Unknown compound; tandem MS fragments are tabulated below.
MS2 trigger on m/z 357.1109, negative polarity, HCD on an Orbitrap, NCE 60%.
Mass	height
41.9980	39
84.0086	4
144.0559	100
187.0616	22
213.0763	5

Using [M+Cl]-, the arithmetic 357.1109 - 34.9694 gives 322.1415 Da for M.
20 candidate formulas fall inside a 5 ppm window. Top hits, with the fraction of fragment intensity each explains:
C11H15FN10O +0.2 ppm, 97%
C13H19ClN8 -1.9 ppm, 72%
C16H17F3N4 +3.0 ppm, 62%
C14H14N10 +3.8 ppm, 75%
C18H18N4O2 -4.6 ppm, 100%
Of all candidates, C18H18N4O2 explains the product ions best (-4.6 ppm, RDBE 12).
Fragment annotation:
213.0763 C11H9N4O-, loss of C7H9ClO
187.0616 C9H7N4O-, loss of C9H11ClO
144.0559 C8H6N3-, loss of C10H12ClNO2
84.0086 C3H2NO2-, loss of C15H16ClN3
41.9980 CNO-, loss of C17H18ClN3O; cyanate
Substructure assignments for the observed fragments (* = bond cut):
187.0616 *NC(=O)c1cc(-c2ccccn2)n[nH]1
144.0559 *c1cc(-c2ccccn2)n[nH]1
84.0086 *C(=O)NC(*)CO
Assigned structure c1ccccc1CC(CO)NC(=O)c1cc(-c2ccccn2)n[nH]1; molecular formula C18H18N4O2.
